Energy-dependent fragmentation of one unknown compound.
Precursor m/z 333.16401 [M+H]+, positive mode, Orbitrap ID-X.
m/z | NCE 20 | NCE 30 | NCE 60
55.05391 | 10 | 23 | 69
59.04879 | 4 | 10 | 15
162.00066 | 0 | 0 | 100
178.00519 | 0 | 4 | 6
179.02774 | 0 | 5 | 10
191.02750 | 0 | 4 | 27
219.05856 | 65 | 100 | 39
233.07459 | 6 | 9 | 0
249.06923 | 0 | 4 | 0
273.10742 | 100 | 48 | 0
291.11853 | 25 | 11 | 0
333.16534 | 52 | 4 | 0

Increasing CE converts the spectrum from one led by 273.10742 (C15H17N2OS+) to one led by 162.00066 (C8H4NOS+).
1. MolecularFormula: C18H24N2O2S
2. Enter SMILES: CC(C)(C)C1CCc2c(sc(NC(=O)C3CCCO3)c2C#N)C1
